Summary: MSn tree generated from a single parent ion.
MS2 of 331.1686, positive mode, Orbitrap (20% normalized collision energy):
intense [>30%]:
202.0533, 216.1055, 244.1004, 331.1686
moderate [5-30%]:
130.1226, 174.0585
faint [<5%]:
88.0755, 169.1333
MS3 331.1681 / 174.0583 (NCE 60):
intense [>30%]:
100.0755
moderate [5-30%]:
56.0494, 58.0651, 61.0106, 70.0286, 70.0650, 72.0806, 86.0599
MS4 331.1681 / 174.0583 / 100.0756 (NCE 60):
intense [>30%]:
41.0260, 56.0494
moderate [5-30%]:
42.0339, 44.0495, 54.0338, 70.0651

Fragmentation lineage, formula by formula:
C15H27N2O4S+, minus C8H15NO2 gives C7H12NO2S+, minus C2H2OS gives C5H10NO+
The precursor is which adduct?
[M+H]+
What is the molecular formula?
C15H26N2O4S
Best-matching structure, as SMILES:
COC1CN(C(=O)CSCC(=O)N2CCOCC2)CCC1C
